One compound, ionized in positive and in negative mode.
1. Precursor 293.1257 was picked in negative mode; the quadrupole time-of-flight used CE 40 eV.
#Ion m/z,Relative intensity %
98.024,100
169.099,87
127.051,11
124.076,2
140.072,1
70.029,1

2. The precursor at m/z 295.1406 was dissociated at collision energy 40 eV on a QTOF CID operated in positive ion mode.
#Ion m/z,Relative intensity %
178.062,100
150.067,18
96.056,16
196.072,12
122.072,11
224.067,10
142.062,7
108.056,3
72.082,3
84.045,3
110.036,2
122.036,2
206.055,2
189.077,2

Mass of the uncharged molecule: 294.1330 from 293.1257 as [M-H]-, 294.1333 from 295.1406 as [M+H]+.
formula	C13H18N4O4
fragments	from the [M+H]+ precursor, 196.072 C8H10N3O3+, 178.062 C8H8N3O2+, 150.067 C7H8N3O+, 122.072 C6H8N3+, 96.056 C4H6N3+
smiles	CC(C)N1CC(C(=O)Nc2ccn(CC(=O)O)n2)CC1=O
name	2-{3-[5-oxo-1-(propan-2-yl)pyrrolidine-3-amido]-1H-pyrazol-1-yl}acetic acid
